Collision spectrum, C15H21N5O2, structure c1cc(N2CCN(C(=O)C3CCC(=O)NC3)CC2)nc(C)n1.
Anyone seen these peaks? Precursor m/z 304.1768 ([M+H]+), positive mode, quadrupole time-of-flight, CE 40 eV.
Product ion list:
above 30% of base peak:
124.0761	136.0874	162.1030	179.1296	304.1772
5-30%:
70.0651	98.0606	109.0765	140.0715	195.1133	233.1400	275.1507
below 5%:
110.0717	177.1143	205.1088
Collision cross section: 163.7
